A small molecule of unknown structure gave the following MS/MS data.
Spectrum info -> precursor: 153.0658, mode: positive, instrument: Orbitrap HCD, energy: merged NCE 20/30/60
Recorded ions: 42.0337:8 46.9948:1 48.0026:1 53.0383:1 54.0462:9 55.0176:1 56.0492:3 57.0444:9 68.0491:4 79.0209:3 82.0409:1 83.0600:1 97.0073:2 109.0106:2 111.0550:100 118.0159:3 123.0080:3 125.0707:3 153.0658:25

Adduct [M+H-H2O]+ -> M = 153.0658 + 17.0033 = 170.0691 Da
Within 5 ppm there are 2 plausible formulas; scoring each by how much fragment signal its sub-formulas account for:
C7H10N2O3 -0.3 ppm, 91%
C7H10N2O3 accounts for the largest share of fragment intensity and is selected (-0.3 ppm, RDBE 4).
Fragment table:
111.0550 C5H7N2O+, loss of C2H2O
68.0491 C4H6N+, loss of C3H3NO2
57.0444 C2H5N2+, loss of C5H4O2
56.0492 C3H6N+, loss of C4H3NO2
54.0462 C4H6+, loss of C3H3N2O2
42.0337 C2H4N+, loss of C5H5NO2
Rough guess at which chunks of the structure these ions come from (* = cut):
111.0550 *CC1C(=O)NN=C1C
57.0444 *NN=C(*)C
Hence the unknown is C(=O)(O)CCC1C(=O)NN=C1C, corresponding to C7H10N2O3.
